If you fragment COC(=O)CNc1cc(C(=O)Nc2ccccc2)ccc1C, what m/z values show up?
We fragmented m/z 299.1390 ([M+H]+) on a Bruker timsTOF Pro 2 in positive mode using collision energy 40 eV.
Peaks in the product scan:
idx | mz | rel_int
1 | 77.039 | 10
2 | 91.054 | 18
3 | 92.051 | 12
4 | 117.058 | 10
5 | 118.066 | 100
6 | 120.045 | 9
7 | 120.081 | 71
8 | 134.061 | 9
9 | 146.061 | 41
10 | 148.076 | 5
11 | 178.087 | 12
12 | 206.082 | 22
13 | 239.118 | 21
